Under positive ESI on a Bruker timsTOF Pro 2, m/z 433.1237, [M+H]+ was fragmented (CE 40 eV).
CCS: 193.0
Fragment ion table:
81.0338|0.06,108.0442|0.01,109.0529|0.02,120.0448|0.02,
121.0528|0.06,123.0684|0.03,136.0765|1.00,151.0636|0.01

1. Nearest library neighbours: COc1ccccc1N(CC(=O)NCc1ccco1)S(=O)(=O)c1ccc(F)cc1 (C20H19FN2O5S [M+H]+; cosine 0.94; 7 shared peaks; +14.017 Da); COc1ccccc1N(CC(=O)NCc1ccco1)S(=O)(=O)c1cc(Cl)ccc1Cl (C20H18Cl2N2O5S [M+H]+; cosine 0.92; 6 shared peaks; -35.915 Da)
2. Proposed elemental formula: C21H21FN2O5S
3. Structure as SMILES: C(c1ccco1)N(C)C(=O)CN(c1ccccc1OC)S(=O)(=O)c1ccc(F)cc1
